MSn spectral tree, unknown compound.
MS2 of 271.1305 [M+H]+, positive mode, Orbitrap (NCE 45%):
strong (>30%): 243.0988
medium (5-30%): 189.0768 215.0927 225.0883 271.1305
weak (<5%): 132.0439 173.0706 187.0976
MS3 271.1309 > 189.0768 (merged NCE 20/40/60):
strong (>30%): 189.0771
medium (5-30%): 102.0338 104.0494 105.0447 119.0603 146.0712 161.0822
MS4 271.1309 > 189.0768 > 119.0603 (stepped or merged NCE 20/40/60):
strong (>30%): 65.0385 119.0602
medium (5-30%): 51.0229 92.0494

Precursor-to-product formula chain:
C13H15N6O+ -(C4H6N2)-> C9H9N4O+
- Formula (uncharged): C13H14N6O
- Chemical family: Pyridines and derivatives / Pyrazolylpyridines
- Structural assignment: CCn1c(=O)c(-c2ccn[nH]2)cc2c(C)nc(N)nc21
- Name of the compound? voxtalisib
